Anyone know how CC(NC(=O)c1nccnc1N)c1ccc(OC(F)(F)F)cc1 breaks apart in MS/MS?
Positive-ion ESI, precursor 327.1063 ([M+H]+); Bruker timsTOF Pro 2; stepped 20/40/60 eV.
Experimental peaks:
ProductMz | Intensity | assignment
67.029 | 8 | 
68.995 | 4 | CF3+
77.039 | 30 | C6H5+
94.040 | 71 | C4H4N3+
96.056 | 4 | C4H6N3+
102.047 | 4 | 
103.055 | 78 | C8H7+
122.035 | 39 | C5H4N3O+
123.061 | 9 | 
139.062 | 44 | C5H7N4O+
149.040 | 3 | C9H6FO+
189.053 | 100 | C9H8F3O+
327.107 | 93 | C14H14F3N4O2+
Collision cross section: 181.6
